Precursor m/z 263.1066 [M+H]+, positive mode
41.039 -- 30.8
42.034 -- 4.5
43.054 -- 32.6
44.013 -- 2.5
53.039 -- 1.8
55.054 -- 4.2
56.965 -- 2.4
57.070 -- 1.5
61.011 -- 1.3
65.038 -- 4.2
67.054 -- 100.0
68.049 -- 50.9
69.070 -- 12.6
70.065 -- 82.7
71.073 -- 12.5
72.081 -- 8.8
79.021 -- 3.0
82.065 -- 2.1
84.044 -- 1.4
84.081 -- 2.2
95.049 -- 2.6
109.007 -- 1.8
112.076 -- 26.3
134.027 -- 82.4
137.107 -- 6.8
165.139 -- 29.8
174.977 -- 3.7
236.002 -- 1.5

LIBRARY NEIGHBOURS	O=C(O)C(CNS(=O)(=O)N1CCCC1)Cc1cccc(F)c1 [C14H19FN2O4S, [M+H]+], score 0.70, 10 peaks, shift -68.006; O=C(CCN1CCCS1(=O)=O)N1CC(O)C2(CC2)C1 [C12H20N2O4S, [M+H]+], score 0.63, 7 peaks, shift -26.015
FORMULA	C10H18N2O4S
FRAGMENTS	134.027 C4H8NO2S+; 70.065 C4H8N+; 68.049 C4H6N+; 67.054 C5H7+; 43.054 C3H7+
DIAGNOSTIC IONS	70.065 = pyrrolinium (proline/pyrrolidine immonium)
RDBE	3
SMILES	O=C(O)C1CCC(NS(=O)(=O)N2CCCC2)C1
INSTRUMENT	Orbitrap ID-X
COLLISION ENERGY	NCE 60
